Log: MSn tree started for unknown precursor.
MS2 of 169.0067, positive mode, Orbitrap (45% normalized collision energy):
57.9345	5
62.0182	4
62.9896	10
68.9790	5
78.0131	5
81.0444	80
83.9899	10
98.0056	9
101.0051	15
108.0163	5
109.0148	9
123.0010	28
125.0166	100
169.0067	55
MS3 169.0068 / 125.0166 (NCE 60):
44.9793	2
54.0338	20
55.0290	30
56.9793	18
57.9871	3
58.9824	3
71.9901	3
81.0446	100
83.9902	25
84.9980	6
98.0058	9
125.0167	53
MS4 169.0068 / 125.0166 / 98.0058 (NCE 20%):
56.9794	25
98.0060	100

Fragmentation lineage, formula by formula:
C6H5N2O2S+, minus CO2 gives C5H5N2S+, minus CHN gives C4H4NS+
{"adduct": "[M+H]+", "formula": "C6H4N2O2S", "smiles": "O=C(O)c1csc2nccn12"}
